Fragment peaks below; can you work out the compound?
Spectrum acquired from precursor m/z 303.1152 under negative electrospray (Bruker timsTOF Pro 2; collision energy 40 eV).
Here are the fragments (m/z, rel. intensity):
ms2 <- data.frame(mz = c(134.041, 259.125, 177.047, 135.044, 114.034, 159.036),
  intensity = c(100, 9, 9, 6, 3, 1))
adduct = [M-H]-
formula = C16H17FN2O3
smiles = CC1CCC(C(=O)O)CN1C(=O)c1cc2cc(F)ccc2[nH]1
